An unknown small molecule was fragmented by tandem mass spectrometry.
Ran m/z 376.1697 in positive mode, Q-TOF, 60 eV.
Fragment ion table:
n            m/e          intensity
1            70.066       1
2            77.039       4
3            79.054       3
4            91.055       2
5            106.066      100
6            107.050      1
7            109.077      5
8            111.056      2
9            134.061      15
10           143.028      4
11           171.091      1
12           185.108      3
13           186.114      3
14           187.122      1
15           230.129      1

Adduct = [M+H]+
Formula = C19H25N3O3S
Smiles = Cc1nc(S(=O)(=O)Cc2ccc(C(N)=O)cc2)n(C2CCCCC2)c1C
